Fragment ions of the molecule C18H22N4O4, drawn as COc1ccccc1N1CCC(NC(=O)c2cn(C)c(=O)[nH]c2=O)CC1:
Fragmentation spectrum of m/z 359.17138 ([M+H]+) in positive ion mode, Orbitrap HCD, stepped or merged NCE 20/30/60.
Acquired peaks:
Strong (> 30 %): [190.12269 [C12H16NO+]; 359.17132 [C18H23N4O4+]]
Medium (5–30 %): [55.05418 [C4H7+]; 120.04442 [C7H6NO+]; 121.05221 [C7H7NO+]; 134.06010 [C8H8NO+]; 136.07573 [C8H10NO+]; 152.04545 [C6H6N3O2+]; 162.09144 [C10H12NO+]; 171.04020; 174.09155 [C11H12NO+]; 236.10322 [C11H14N3O3+]]
